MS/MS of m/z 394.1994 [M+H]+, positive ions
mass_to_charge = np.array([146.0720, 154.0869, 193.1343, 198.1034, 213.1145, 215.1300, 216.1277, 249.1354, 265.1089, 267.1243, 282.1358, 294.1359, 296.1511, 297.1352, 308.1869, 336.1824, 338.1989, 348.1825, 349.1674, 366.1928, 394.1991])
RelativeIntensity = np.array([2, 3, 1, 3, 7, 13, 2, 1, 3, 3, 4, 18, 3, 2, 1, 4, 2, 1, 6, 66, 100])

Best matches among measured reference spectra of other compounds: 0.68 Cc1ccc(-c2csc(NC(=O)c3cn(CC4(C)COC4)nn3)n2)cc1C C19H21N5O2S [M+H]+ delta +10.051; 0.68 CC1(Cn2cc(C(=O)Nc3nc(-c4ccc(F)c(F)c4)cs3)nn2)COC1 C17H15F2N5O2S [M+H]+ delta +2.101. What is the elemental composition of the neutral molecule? C20H23N7O2. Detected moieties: amide, benzene ring, pyrrolidine. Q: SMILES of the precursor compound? CC1(Cn2cc(C(=O)N3CCCC3c3nc(-c4ccccc4)n[nH]3)nn2)COC1. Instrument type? Bruker timsTOF Pro 2. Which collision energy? 20 eV. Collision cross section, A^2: 200.3.
